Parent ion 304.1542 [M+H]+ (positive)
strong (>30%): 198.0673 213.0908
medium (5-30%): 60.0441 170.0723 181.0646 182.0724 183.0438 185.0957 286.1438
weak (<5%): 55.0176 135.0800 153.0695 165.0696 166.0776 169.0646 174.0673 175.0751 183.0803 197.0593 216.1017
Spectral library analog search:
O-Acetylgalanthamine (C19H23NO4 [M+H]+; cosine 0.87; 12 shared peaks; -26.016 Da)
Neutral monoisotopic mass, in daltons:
303.1471
Formula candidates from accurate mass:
C17H21NO4 (-0.4 ppm), C9H23ClFN5O3 (-1.4 ppm), C10H21N7O2S (-2.7 ppm), C11H22N5O3P (+3.0 ppm), C14H22FNO5 (-4.2 ppm); 14 CHNOPSFCl formulas within 5 ppm
Which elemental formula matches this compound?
C17H21NO4
Determine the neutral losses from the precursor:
H2O (water) to 286.1438
Q: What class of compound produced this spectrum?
Amaryllidaceae alkaloids
Predicted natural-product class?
Alkaloids > Tyrosine alkaloids > Amarylidaceae alkaloids
Best-matching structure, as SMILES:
COc1ccc2c3c1OC1CC(O)C=CC31CC[N+](C)([O-])C2
State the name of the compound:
Galanthamine N-Oxide
Reported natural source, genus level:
Lycoris
MS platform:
Orbitrap ID-X
Energy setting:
NCE 60%
